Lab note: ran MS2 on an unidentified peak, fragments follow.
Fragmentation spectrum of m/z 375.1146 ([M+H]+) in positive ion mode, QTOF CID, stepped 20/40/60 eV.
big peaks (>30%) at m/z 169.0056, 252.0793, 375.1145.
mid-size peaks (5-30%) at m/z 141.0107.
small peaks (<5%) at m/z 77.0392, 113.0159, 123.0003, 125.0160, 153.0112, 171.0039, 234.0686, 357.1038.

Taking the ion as [M+H]+, the neutral mass is 375.1146 - 1.0073 = 374.1073 Da.
formula_candidates=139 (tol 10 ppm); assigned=C16H23ClN2O4S; error=+1.7 ppm; rdbe=6
Subformula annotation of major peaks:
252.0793 C13H15ClNO2+, loss of C3H9NO2S
169.0056 C8H6ClO2+, loss of C8H18N2O2S
141.0107 C7H6ClO+, loss of C9H18N2O3S
Rough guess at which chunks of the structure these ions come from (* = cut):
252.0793 *C1CCN(Cc2cc(C(=O)O)ccc2Cl)CC1
169.0056 *Cc1cc(C(=O)O)ccc1Cl
141.0107 *C(=O)c1ccc(Cl)c(*)c1
Record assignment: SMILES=CCCS(=O)(=O)NC1CCN(Cc2cc(C(=O)O)ccc2Cl)CC1; formula=C16H23ClN2O4S
